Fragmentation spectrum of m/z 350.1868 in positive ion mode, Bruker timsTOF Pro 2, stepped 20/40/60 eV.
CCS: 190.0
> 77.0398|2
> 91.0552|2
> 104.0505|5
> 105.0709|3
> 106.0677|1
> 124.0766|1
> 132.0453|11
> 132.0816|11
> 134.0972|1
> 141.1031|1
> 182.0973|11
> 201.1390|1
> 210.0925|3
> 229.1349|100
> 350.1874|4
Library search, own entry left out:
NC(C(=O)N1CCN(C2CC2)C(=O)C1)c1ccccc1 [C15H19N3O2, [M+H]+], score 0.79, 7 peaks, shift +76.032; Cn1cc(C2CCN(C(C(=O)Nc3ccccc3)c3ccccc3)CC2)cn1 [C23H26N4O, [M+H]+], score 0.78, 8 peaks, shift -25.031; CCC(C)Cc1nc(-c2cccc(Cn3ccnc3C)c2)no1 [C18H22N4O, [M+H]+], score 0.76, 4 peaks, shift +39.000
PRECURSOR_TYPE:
[M+H]+
Which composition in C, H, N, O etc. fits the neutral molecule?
C21H23N3O2
Exercise: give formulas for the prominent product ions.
229.1349 C14H17N2O+; 182.0973 C13H12N+; 132.0816 C9H10N+
Which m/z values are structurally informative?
77.0398 = phenyl
Give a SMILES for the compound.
C=CCN1CCC(NC(C(=O)Nc2ccccc2)c2ccccc2)C1=O
Identify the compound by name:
2-{[2-oxo-1-(prop-2-en-1-yl)pyrrolidin-3-yl]amino}-N,2-diphenylacetamide
